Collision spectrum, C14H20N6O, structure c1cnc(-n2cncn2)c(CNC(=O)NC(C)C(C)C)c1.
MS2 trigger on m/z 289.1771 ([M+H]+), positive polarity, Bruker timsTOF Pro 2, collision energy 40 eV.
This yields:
159.067 (int. 100)(C8H7N4+)  132.056 (int. 24)(C7H6N3+)  105.045 (int. 8)(C6H5N2+)  104.050 (int. 4)
Ion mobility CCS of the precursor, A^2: 169.4
